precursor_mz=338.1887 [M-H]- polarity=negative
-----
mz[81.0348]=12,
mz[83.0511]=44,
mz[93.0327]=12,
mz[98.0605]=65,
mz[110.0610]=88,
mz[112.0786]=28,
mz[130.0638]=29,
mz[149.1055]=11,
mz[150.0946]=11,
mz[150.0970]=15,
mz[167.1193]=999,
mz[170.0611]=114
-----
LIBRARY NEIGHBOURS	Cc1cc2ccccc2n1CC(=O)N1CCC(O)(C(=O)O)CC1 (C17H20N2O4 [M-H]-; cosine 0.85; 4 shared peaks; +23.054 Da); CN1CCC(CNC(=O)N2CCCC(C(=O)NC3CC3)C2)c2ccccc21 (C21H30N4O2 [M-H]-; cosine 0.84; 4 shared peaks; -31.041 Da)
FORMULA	C20H25N3O2
SMILES	Cc1cn(CC(=O)N2CCCC(C(=O)NC3CC3)C2)c2ccccc12
INSTRUMENT	Bruker timsTOF Pro 2
COLLISION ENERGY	40 eV
CCS	187.0
